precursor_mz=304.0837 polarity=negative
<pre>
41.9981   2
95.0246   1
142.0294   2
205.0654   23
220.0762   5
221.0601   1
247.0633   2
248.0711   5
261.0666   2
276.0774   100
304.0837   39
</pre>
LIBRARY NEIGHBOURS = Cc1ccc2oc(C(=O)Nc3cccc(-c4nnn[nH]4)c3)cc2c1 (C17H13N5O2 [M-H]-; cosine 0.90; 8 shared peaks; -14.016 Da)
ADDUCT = [M-H]-
CANDIDATE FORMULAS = C16H11N5O2 (-1.0 ppm), C11H11F4N5O (+3.3 ppm), C11H14F3N5S (-4.0 ppm); 26 CHNOPSFCl formulas within 5 ppm
FORMULA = C16H11N5O2
SMILES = o1c(C(=O)Nc2cccc(-c3nn[nH]n3)c2)cc2ccccc12
INSTRUMENT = Orbitrap ID-X
COLLISION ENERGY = NCE 20%
